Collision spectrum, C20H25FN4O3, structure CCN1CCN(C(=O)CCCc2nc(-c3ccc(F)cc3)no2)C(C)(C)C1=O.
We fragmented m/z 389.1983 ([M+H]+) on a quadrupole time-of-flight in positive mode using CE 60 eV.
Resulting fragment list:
72.081 17
95.030 23
100.077 16
111.093 12
112.076 20
126.092 79
137.052 100
139.124 13
140.108 49
163.032 24
167.119 17
191.063 17
